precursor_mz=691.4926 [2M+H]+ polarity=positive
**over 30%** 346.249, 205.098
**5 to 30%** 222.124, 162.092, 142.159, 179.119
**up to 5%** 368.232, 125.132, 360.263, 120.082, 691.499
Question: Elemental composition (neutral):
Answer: C20H31N3O2
Question: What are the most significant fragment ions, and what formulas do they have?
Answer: 346.249 C20H32N3O2+; 222.124 C11H16N3O2+; 205.098 C11H13N2O2+; 179.119 C10H15N2O+; 162.092 C10H12NO+; 142.159 C9H20N+; 125.132 C9H17+
Question: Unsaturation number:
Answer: 7
Question: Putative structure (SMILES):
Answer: CC(=O)Nc1ccc(CCNC(=O)NC2CCC(C)(C)CC2C)cc1
Question: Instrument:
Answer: Bruker timsTOF Pro 2
Question: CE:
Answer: stepped 20/40/60 eV
Question: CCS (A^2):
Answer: 268.1
